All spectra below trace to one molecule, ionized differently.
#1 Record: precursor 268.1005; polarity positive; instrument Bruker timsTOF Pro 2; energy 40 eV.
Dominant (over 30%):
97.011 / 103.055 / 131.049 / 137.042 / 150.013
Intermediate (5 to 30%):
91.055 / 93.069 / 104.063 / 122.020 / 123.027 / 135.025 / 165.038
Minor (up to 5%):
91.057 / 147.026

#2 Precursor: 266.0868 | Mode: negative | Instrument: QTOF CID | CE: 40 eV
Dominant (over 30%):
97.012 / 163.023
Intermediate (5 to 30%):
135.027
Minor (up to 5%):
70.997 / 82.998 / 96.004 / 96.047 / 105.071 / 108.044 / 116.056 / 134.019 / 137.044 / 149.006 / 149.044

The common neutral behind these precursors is 267.0932 from 268.1005 as [M+H]+, 267.0941 from 266.0868 as [M-H]-.
FORMULA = C13H17NO3S
FRAGMENTS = from the [M-H]- precursor, 163.023 C9H7OS-; 137.044 C8H9S-; 135.027 C8H7S-; 97.012 C5H5S-
SMILES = CCN(CC(=O)O)C(=O)C1CC1c1sccc1C
NAME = 2-{N-ethyl-1-[2-(3-methylthiophen-2-yl)cyclopropyl]formamido}acetic acid
